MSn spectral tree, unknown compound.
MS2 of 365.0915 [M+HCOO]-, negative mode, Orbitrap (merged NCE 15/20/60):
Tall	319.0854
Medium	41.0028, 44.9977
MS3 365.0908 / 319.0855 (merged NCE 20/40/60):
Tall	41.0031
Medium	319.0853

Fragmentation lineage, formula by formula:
C17H18ClN2O5-, minus CH2O2 gives C16H16ClN2O3-
Question: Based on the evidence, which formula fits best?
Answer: C16H17ClN2O3
Question: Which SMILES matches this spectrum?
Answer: CC1(NC(=O)c2cc(-c3cccc(Cl)c3)no2)CCOCC1
